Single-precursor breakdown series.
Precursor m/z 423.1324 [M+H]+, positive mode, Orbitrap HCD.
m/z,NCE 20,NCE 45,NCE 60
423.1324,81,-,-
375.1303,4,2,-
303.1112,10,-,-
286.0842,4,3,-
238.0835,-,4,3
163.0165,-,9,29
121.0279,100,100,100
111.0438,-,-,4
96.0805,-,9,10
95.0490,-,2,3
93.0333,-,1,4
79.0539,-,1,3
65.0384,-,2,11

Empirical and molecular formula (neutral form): C21H18F4N2O3. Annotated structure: O=C1NCC2(CCN(C(=O)C(F)(F)c3cc(F)cc(F)c3)CC2)Oc2ccccc21.
